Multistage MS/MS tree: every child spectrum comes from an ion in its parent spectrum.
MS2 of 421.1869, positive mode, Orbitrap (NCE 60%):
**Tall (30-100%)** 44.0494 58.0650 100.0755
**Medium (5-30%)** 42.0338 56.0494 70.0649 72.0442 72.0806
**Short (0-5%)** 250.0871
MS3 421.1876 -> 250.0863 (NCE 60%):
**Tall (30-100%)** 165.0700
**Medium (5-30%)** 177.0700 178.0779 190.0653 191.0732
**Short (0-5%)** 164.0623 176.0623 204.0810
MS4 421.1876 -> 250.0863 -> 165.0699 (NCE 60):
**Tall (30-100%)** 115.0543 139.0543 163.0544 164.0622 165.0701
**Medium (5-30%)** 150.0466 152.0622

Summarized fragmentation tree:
C23H25N4O4+ -(C7H13N3O2)-> C16H12NO2+
Note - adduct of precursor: [M+H]+. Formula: C23H24N4O4. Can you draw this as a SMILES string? Cn1c(=O)oc2ccc(-c3ccc(CC(C#N)NC(=O)C4CNCCCO4)cc3)cc21. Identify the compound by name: brensocatib.
